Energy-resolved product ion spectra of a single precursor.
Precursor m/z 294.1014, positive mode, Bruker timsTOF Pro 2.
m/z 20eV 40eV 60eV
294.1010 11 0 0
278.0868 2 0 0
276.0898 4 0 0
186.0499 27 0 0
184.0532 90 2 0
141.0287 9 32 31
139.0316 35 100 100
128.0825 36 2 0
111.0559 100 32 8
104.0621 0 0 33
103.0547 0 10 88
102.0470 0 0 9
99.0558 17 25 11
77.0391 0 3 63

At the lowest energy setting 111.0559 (C5H7N2O+) is the base peak; at the highest, 139.0316 (C8H8Cl+) is.
Question: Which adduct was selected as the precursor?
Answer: [M+H]+
Question: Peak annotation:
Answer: 184.0532 C9H11ClNO+; 139.0316 C8H8Cl+; 128.0825 C5H10N3O+; 111.0559 C5H7N2O+; 104.0621 C8H8+; 103.0547 C8H7+; 99.0558 C4H7N2O+; 77.0391 C6H5+
Question: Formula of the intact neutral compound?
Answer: C14H16ClN3O2
Question: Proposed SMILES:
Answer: Cc1noc(CCNC(=O)Cc2ccc(C)c(Cl)c2)n1
